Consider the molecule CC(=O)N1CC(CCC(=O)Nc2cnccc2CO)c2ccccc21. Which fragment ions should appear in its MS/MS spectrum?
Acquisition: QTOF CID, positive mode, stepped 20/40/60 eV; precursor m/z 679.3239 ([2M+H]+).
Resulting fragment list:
m_z:125.071, h:9;
m_z:130.065, h:11;
m_z:172.076, h:6;
m_z:174.091, h:5;
m_z:340.167, h:100
CCS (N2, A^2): 241.9
